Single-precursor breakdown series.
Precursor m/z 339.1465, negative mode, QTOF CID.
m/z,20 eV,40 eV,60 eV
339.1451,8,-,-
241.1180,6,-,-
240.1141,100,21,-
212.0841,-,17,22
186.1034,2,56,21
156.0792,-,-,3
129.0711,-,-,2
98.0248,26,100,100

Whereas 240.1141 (C14H14N3O-) is the most intense fragment under gentle conditions, 98.0248 (C4H4NO2-) prevails under harsh ones.
Adduct: [M-H]-
Formula: C18H20N4O3
Smiles: Cc1cc(C)cc(-c2cc(NC(=O)CCN3C(=O)CCC3=O)[nH]n2)c1
